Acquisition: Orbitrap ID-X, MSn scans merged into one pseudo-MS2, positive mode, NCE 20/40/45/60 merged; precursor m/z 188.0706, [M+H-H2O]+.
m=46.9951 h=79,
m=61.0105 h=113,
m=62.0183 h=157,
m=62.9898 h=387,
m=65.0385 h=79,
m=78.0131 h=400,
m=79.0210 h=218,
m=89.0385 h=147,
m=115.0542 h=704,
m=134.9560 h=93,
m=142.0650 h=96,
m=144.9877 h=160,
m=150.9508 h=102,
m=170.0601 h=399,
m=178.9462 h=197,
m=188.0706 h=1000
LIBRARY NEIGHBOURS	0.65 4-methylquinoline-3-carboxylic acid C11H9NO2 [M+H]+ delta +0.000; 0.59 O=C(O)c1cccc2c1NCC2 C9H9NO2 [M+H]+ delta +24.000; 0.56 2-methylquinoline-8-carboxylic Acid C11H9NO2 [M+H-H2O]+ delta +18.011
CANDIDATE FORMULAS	C11H11NO3 (0.0 ppm), C9H13F2NS (+1.0 ppm), C6H12ClN5O (+4.1 ppm)
FORMULA	C11H11NO3
SMILES	O=C(O)C1(C(=O)Nc2ccccc2)CC1
